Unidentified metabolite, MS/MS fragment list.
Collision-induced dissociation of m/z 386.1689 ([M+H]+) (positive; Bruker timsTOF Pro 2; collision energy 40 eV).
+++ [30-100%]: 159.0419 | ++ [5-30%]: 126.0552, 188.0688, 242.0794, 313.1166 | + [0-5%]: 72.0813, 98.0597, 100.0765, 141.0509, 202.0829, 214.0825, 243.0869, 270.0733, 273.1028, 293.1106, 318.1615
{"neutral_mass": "385.1613", "precursor_ion": "C18H23F3N3O3+", "fragments": "313.1166 C15H16F3N2O2+; 242.0794 C12H11F3NO+; 188.0688 C9H9F3N+; 159.0419 C8H6F3+; 141.0509 C8H7F2+; 126.0552 C6H8NO2+", "formula": "C18H22F3N3O3", "rdbe": "8", "groups": "amide, lactam, benzene ring, trifluoromethyl", "smiles": "CC(NC(=O)C1CC(=O)N(Cc2cccc(C(F)(F)F)c2)C1)C(=O)N(C)C"}
